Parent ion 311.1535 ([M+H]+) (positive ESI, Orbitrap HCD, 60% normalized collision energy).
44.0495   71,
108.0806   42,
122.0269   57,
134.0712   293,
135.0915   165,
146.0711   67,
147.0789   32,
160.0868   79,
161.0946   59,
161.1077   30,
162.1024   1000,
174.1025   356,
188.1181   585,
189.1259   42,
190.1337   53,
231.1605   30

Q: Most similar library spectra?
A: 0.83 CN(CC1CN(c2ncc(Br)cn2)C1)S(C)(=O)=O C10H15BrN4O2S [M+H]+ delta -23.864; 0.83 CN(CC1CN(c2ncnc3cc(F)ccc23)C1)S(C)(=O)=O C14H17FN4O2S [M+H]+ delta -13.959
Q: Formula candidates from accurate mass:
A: C14H22N4O2S (-0.4 ppm), C12H16F2N8 (-1.2 ppm), C15H28Cl2O2 (-1.3 ppm), C11H20F2N4O4 (+3.1 ppm), C11H23FN4O3S (-4.1 ppm); 14 CHNOPSFCl formulas within 5 ppm
Q: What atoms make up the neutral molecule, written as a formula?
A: C14H22N4O2S
Q: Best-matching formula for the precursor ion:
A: C14H23N4O2S+
Q: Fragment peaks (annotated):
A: 188.1181 C11H14N3+, 174.1025 C10H12N3+, 162.1024 C9H12N3+, 160.0868 C9H10N3+, 146.0711 C8H8N3+, 135.0915 C8H11N2+, 134.0712 C7H8N3+, 44.0495 C2H6N+
Q: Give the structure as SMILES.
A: C1CCc2c(ncnc2N2CC(CN(C)S(C)(=O)=O)C2)C1
